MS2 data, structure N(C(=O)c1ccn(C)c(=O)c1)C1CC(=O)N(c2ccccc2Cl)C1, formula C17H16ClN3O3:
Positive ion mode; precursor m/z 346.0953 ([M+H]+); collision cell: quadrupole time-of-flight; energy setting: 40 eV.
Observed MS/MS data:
ProductMz;int;Ion
130.066;13;C9H8N+
131.073;11;C9H9N+
138.011;19;C7H5ClN+
149.071;3;C8H9N2O+
153.066;9;C7H9N2O2+
159.068;4;
166.042;21;C9H9ClN+
194.037;100;C10H9ClNO+
CCS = 184.2
